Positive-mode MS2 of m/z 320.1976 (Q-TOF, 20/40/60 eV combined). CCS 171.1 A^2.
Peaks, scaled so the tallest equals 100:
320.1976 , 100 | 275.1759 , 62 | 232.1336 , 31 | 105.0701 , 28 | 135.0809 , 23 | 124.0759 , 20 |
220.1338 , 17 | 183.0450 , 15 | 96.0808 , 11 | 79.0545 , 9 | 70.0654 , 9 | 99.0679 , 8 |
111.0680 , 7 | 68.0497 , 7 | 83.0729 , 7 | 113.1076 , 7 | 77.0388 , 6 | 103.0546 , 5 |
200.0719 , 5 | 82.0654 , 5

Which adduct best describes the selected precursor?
[M+H]+
NEUTRAL_LOSSES:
CH3NO (formamide (or NH3 + CO)) to 275.1759
MolecularFormula:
C17H25N3O3
Functional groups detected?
amide, tertiary amine, benzene ring
What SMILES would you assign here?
Cc1cc(C)cc(OCC(=O)N2CCCN(CC(N)=O)CC2)c1
